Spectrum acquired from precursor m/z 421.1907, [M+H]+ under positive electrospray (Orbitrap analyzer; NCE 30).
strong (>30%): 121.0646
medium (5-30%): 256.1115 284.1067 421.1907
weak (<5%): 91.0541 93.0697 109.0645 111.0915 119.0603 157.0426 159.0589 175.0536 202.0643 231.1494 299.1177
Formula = C20H28N4O4S
Smiles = COc1ccccc1CNC(=O)C1CCN(S(=O)(=O)c2cn(C(C)C)cn2)CC1
Name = N-[(2-METHOXYPHENYL)METHYL]-1-{[1-(PROPAN-2-YL)-1H-IMIDAZOL-4-YL]SULFONYL}PIPERIDINE-4-CARBOXAMIDE
